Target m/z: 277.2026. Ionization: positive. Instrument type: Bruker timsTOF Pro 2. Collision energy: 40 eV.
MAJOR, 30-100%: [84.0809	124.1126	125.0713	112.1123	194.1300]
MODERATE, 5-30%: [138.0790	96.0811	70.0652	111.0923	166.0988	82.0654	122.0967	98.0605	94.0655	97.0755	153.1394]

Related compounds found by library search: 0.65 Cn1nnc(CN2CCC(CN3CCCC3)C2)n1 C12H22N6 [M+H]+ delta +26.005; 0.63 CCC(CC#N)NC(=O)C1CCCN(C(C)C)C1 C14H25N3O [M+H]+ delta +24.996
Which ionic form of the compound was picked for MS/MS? [M+H]+
Give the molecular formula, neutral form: C15H24N4O
Peak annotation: 125.0713 C6H9N2O+; 124.1126 C8H14N+; 84.0809 C5H10N+
Proposed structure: CCc1cc(O)nc(CN(CC2CCCN2)C2CC2)n1
